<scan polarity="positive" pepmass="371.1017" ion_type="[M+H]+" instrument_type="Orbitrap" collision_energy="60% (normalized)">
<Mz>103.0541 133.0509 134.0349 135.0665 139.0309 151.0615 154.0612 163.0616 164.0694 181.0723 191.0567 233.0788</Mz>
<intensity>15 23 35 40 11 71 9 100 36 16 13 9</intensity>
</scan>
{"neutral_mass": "370.0945", "candidate_formulas": "C17H15ClN6O2 (-0.2 ppm), C22H14N2O4 (-2.5 ppm), C13H16FN6O4P (-2.8 ppm), C18H10N8O2 (+4.7 ppm); 66 CHNOPSFCl formulas within 5 ppm", "formula": "C17H15ClN6O2", "smiles": "Cn1cnc2ncn(Cc3nc(CCc4ccc(Cl)cc4)no3)c(=O)c21"}
